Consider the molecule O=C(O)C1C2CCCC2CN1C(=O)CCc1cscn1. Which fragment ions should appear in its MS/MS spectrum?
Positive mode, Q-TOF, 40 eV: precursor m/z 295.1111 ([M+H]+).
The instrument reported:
85.0112 8; 98.0064 14; 110.0969 7; 112.0219 98; 140.0171 100
